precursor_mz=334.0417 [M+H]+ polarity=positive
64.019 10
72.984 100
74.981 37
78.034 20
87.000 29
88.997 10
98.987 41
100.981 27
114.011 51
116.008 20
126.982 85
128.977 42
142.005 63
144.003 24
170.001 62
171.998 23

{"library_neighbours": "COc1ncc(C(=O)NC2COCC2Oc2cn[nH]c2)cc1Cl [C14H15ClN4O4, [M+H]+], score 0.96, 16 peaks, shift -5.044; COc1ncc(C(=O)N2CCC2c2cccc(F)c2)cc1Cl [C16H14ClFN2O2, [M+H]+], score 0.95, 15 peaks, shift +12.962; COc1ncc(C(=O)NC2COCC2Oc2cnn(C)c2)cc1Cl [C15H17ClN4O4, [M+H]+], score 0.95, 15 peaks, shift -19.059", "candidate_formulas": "C11H13FN3O4PS (-1.3 ppm), C15H12ClN3O2S (+1.6 ppm), C12H13ClFN3O3S (-1.8 ppm); 91 CHNOPSFCl formulas within 10 ppm", "formula": "C15H12ClN3O2S", "rdbe": "11", "smiles": "COc1ncc(C(=O)N(C)c2nc3ccccc3s2)cc1Cl", "instrument": "Bruker timsTOF Pro 2", "collision_energy": "60 eV", "ccs": "175.4"}
